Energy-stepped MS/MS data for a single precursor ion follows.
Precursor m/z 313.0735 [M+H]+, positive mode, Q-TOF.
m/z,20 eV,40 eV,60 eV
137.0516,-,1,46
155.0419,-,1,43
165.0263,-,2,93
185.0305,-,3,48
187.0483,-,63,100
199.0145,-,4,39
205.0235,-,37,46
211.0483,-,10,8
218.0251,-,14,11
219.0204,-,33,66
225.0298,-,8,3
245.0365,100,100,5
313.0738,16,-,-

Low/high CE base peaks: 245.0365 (C10H8F3N2S+) / 187.0483 (C8H6F3N2+).
1. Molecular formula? C13H11F3N4S
2. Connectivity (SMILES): Cc1cc(C(F)(F)F)c(C#N)c(SCCn2ccnc2)n1
